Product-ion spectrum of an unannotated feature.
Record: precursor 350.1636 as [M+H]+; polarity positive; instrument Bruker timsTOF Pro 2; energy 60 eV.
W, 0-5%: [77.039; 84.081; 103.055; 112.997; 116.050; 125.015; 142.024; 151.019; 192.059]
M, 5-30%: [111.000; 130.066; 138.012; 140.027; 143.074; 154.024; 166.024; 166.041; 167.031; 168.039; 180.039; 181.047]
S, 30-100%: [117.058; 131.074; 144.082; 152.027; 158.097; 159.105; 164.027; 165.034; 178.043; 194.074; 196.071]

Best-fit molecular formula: C18H24ClN3O2
Can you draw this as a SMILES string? CC1(C)CN(CC(=O)NC2CCCCNC2=O)c2cccc(Cl)c21
